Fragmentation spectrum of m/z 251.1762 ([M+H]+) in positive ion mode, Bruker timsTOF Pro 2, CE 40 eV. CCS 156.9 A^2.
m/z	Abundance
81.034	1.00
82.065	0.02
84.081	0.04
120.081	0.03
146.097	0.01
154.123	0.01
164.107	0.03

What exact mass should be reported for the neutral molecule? 250.1681. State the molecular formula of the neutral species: C14H22N2O2. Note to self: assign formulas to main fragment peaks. 164.107 C10H14NO+, 84.081 C5H10N+, 81.034 C5H5O+. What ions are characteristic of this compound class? 84.081 = tetrahydropyridinium (piperidine type). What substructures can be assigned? amide; tertiary amine; piperidine; furan. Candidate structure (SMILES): CC(C)C(=O)NC1CCCN(Cc2ccco2)C1.
